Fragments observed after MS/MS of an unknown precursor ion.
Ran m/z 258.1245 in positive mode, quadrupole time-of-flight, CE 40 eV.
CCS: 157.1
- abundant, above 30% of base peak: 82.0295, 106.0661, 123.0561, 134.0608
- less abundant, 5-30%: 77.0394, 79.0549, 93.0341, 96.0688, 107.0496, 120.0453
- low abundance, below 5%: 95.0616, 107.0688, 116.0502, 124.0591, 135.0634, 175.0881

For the [M+H]+ case the neutral comes to 258.1245 - 1.0073 = 257.1172 Da.
16 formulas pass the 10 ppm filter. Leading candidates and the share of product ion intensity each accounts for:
C11H16FN3O3 -1.3 ppm, 95%
C14H15N3O2 +3.1 ppm, 97%
C12H20NO3P -3.3 ppm, 61%
C9H16ClN7 +6.4 ppm, 84%
C7H12FN9O +9.1 ppm, 97%
Fragment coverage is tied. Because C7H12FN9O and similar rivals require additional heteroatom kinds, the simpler C14H15N3O2 is chosen (+3.1 ppm; RDBE 9).
Can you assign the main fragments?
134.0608 C8H8NO+, loss of C6H8N2O
123.0561 C6H7N2O+, loss of C8H9NO
120.0453 C7H6NO+, loss of C7H10N2O
107.0496 C7H7O+, loss of C7H9N3O
106.0661 C7H8N+, loss of C7H8N2O2
96.0688 C5H8N2+, loss of C9H8NO2
93.0341 C6H5O+, loss of C8H11N3O
79.0549 C6H7+, loss of C8H9N3O2
77.0394 C6H5+, loss of C8H11N3O2; phenyl
The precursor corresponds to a C14H15N3O2 species with structure Cc1c(C(=O)N2CCOc3ccccc32)cnn1C.
